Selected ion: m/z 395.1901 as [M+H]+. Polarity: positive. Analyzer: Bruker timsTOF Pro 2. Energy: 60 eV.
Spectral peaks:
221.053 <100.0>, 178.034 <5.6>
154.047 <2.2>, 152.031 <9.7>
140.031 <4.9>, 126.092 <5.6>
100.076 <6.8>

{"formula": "C19H24F2N4O3", "name": "1-(2,6-difluorophenyl)-N-[2-hydroxy-3-(morpholin-4-yl)propyl]-N,5-dimethyl-1H-pyrazole-3-carboxamide", "smiles": "Cc1cc(C(=O)N(C)CC(O)CN2CCOCC2)nn1-c1c(F)cccc1F"}
